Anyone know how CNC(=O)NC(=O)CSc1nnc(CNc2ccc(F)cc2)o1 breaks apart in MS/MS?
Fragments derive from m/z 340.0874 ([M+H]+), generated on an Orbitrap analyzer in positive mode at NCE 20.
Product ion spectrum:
309.0452 / 0.12 C12H10FN4O3S+
283.0660 / 0.17 C11H12FN4O2S+
266.0392 / 0.07 C11H9FN3O2S+
217.0391 / 0.04 C6H9N4O3S+
185.9967 / 0.07 C5H4N3O3S+
160.0174 / 0.12 C4H6N3O2S+
144.0225 / 0.02 C4H6N3OS+
142.9909 / 0.03 C4H3N2O2S+
132.0225 / 0.26 C3H6N3OS+
124.0555 / 1.00 C7H7FN+
115.0501 / 0.44 C4H7N2O2+
